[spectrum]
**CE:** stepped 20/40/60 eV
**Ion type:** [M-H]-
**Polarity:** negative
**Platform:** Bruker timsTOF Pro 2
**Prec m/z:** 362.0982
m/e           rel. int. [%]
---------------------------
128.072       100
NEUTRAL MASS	363.1053
CANDIDATE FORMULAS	C17H18FN3O3S (+0.5 ppm), C17H16ClF2N5 (-2.1 ppm), C13H18FN3O8 (-6.4 ppm), C11H17N5O9 (+7.8 ppm); 104 CHNOPSFCl formulas within 10 ppm
FORMULA	C17H18FN3O3S
GROUPS	carboxylic acid, urea, benzene ring, piperidine, thiazole, aryl fluoride
SMILES	O=C(O)C1CCCN(C(=O)Nc2ncc(Cc3ccc(F)cc3)s2)C1
NAME	(3R)-1-({5-[(4-fluorophenyl)methyl]-1,3-thiazol-2-yl}carbamoyl)piperidine-3-carboxylic acid
